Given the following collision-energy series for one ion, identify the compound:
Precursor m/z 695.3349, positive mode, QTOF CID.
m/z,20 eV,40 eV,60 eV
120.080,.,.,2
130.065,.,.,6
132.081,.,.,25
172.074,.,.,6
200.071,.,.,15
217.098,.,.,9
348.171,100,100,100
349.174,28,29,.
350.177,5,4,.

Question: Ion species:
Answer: [2M+H]+
Question: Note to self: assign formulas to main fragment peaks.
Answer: 348.171 C21H22N3O2+; 200.071 C12H10NO2+; 132.081 C9H10N+
Question: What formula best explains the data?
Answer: C21H21N3O2
Question: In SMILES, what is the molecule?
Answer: c1ccncc1C1CC1CNC(=O)c1c(C)c(=O)n(C)c2ccccc12
